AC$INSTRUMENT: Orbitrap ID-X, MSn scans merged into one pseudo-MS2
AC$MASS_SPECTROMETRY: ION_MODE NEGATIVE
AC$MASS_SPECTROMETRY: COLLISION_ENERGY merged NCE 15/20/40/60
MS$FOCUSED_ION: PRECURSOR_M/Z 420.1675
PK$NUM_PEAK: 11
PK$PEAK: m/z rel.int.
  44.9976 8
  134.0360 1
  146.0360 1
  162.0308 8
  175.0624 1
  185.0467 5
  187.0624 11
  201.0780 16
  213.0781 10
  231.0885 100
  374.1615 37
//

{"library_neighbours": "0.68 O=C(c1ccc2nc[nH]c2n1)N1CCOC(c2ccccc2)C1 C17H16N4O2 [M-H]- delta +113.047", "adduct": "[M+HCOO]-", "formula": "C21H21N5O2", "fragments": "374.1615 C21H20N5O2-, 231.0885 C11H11N4O2-, 213.0781 C11H9N4O-, 201.0780 C10H9N4O-, 187.0624 C9H7N4O-", "rdbe": "14", "smiles": "O=c1c2cnc(N3CCOCC3)nc2ccn1CCc1c[nH]c2ccccc12"}
